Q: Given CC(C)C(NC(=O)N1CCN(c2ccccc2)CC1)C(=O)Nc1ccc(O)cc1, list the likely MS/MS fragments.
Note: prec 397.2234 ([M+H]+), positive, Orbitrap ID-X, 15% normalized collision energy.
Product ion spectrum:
163.1225,0.26 C10H15N2+;
260.1749,0.40 C15H22N3O+;
288.1701,1.00 C16H22N3O2+
